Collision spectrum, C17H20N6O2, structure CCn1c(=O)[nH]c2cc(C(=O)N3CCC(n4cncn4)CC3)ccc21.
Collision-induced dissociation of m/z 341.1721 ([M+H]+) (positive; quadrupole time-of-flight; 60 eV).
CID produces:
78.0348 (4)
91.0550 (3)
92.0500 (3)
105.0457 (50)
106.0298 (2)
106.0659 (2)
118.0568 (10)
132.0324 (2)
133.0404 (100)
133.0768 (6)
146.0483 (29)
161.0355 (72)
161.0717 (56)
189.0668 (32)
Ion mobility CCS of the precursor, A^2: 187.8
